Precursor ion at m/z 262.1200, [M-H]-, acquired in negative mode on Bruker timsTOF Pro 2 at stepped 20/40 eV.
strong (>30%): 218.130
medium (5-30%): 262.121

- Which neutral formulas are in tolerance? C13H17N3O3 (+1.1 ppm), C10H18FN3O4 (-3.3 ppm), C8H18ClN7O (+4.3 ppm), C11H14FN7 (-8.3 ppm); 11 CHNOPSFCl formulas within 10 ppm
- Identify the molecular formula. C13H17N3O3
- What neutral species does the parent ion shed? CO2 (carbon dioxide) to 218.130
- Library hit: 2-[1-(6-methylpyridazine-3-carbonyl)piperidin-2-yl]acetic acid
- Inferred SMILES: Cc1ccc(C(=O)N2CCCCC2CC(=O)O)nn1
